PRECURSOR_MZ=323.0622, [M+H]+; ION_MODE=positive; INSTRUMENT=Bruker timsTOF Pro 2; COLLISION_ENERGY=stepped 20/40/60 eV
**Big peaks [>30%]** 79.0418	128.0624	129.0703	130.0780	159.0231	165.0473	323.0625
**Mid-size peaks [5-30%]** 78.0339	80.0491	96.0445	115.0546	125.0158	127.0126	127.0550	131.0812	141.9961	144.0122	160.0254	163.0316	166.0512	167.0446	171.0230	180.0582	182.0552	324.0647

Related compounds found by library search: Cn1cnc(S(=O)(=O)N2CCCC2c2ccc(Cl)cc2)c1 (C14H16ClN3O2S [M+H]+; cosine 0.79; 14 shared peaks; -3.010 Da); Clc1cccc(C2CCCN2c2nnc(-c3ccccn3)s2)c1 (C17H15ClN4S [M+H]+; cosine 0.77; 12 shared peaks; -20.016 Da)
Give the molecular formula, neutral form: C15H15ClN2O2S
Any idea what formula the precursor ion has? C15H16ClN2O2S+
What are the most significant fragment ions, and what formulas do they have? 180.0582 C10H11ClN+, 165.0473 C8H9N2S+, 144.0122 C5H6NO2S+, 130.0780 C10H10+, 129.0703 C10H9+, 128.0624 C10H8+, 125.0158 C7H6Cl+, 79.0418 C5H5N+
Any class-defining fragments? 125.0158 = chlorobenzyl
Best-matching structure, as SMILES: O=S(=O)(NC(c1ccc(Cl)cc1)C1CC1)c1cccnc1
